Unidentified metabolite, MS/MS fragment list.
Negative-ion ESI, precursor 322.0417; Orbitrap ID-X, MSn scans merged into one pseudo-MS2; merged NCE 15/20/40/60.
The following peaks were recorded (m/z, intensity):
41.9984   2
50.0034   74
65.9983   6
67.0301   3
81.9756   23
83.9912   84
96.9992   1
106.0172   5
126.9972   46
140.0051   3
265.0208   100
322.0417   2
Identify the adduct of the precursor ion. [M-H]-
What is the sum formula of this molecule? C14H14ClN3O2S
Q: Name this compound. N4-[2-(4-CHLOROPHENYL)ETHYL]-N2-METHYL-1,3-THIAZOLE-2,4-DICARBOXAMIDE
Structure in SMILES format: CNC(=O)c1nc(C(=O)NCCc2ccc(Cl)cc2)cs1
